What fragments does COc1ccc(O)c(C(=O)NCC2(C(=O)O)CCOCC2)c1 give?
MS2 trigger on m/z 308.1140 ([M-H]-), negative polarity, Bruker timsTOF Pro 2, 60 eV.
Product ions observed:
++ (5-30%)	133.0176
+++ (30-100%)	108.0213 151.0274
